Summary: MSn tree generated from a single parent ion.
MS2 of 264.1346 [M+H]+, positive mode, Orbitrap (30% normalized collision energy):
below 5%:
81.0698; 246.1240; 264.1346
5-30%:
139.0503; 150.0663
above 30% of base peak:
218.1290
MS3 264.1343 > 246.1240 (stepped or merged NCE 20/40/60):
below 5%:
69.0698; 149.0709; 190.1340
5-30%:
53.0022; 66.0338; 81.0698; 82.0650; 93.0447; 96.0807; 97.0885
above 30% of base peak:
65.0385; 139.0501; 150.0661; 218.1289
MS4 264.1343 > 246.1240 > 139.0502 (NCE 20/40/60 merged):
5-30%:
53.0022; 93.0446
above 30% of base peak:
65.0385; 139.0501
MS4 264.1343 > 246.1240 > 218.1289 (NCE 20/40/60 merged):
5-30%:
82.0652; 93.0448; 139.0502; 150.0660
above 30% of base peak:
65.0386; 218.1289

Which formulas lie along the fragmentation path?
C13H18N3O3+ -(H2O)-> C13H16N3O2+ -(CO)-> C12H16N3O+
formula	C13H17N3O3
smiles	C(=O)(O)C1(C)CCCN(C(=O)c2ccc(C)nn2)C1
name	3-methyl-1-(6-methylpyridazine-3-carbonyl)piperidine-3-carboxylic acid
